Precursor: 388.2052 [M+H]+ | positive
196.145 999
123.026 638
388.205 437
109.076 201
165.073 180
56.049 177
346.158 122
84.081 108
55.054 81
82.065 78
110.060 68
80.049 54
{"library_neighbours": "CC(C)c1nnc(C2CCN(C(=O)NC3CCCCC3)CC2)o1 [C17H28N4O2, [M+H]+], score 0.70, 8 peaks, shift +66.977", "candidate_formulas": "C21H29N3O2S (-0.3 ppm), C12H31FN7O2PS (-0.6 ppm), C20H31ClFNO3 (+0.7 ppm), C18H27F2N3O4 (+2.5 ppm); 35 CHNOPSFCl formulas within 5 ppm", "formula": "C21H29N3O2S", "fragments": "196.145 C10H18N3O+, 123.026 C7H7S+, 109.076 C6H9N2+", "diagnostic_ions": "84.081 = tetrahydropyridinium (piperidine type)", "smiles": "C1CN(C(=O)Cc2ccc(SC(C)C)cc2)CCC1c1nnc(C(C)C)o1", "instrument": "Orbitrap ID-X, MSn scans merged into one pseudo-MS2", "collision_energy": "NCE 20/30/40/60 merged"}
